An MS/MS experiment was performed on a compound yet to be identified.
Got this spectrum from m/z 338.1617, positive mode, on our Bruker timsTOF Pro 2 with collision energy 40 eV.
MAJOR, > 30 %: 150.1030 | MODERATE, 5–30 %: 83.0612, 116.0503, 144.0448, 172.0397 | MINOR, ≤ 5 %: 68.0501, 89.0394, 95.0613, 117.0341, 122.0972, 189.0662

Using [M+H]+, the arithmetic 338.1617 - 1.0073 gives 337.1544 Da for M.
Taking C18H19N5O2 from the 38 candidates at 10 ppm (+1.6 ppm error, RDBE 12).
Given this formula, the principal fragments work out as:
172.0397 C10H6NO2+, loss of C8H14N4
150.1030 C8H12N3+, loss of C10H8N2O2
144.0448 C9H6NO+, loss of C9H14N4O
116.0503 C8H6N+, loss of C10H14N4O2
Substructures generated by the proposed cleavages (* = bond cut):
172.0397 *C(=O)c1ocnc1-c1ccccc1
150.1030 *C1CCCn2nc(CC)nc21
144.0448 *c1ocnc1-c1ccccc1
We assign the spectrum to N-{2-ethyl-5H,6H,7H,8H-[1,2,4]triazolo[1,5-a]pyridin-8-yl}-4-phenyl-1,3-oxazole-5-carboxamide, formula C18H19N5O2, SMILES CCc1nc2n(n1)CCCC2NC(=O)c1ocnc1-c1ccccc1.
